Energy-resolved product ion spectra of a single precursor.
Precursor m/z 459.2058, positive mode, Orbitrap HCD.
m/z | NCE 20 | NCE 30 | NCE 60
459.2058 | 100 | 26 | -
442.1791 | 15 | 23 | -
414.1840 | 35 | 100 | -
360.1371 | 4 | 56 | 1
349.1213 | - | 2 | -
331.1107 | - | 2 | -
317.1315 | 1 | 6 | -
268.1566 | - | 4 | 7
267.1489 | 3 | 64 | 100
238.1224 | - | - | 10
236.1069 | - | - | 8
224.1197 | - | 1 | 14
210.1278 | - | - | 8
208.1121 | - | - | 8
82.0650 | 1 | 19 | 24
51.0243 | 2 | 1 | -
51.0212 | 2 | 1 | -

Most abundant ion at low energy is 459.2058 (C23H31N4O4S+); at high energy it is 267.1489 (C17H19N2O+).
ADDUCT: [M+H]+
FORMULA: C23H30N4O4S
SMILES: CCc1ccc(-c2nn(C)c(=O)c3c2CCCC3)cc1S(=O)(=O)N1CCC(C(N)=O)CC1
